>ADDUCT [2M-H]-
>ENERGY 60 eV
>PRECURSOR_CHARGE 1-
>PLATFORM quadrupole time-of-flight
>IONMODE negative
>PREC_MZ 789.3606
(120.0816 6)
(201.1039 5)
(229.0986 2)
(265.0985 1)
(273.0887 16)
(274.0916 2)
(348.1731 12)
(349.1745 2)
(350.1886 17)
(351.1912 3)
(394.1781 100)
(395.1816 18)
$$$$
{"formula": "C22H25N3O4", "smiles": "CC(C)(C(=O)Nc1cccc(C(=O)N2CCCCC2C(=O)O)c1)c1cccnc1"}
